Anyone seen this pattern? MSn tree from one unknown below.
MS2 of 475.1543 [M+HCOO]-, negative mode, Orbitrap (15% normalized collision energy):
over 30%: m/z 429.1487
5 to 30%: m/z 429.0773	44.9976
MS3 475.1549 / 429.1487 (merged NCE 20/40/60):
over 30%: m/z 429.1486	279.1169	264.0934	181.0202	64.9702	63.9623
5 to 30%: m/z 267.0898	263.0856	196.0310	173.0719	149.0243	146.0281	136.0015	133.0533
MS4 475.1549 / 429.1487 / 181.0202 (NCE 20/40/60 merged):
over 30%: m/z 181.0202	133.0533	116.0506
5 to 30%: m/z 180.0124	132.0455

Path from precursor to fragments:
C23H27N2O7S-, minus CH2O2 gives C22H25N2O5S-, minus C14H18NO3 gives C8H7NO2S-
formula: C22H26N2O5S
smiles: COc1ccc(C(=O)N2CCc3cc(S(=O)(=O)NC4CCCC4)ccc32)c(OC)c1
